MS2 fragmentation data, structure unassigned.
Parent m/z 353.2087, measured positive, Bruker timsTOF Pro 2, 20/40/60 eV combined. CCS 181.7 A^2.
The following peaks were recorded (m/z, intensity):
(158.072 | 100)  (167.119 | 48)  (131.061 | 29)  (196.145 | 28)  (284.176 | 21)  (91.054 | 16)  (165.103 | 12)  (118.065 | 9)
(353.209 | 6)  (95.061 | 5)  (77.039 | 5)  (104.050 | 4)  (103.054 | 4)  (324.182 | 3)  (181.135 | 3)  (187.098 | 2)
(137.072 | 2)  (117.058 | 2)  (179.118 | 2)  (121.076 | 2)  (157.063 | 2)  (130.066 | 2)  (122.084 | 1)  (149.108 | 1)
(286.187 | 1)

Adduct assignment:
[M+H]+
What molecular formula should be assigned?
C19H24N6O
Substructure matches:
secondary amine, benzene ring, pyrazole
Best-matching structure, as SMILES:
Cn1nccc1C1OCCCC1CNC(c1ccccc1)c1nnc[nH]1
Library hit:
{[(2R,3S)-2-(1-methyl-1H-pyrazol-5-yl)oxan-3-yl]methyl}[phenyl(4H-1,2,4-triazol-3-yl)methyl]amine
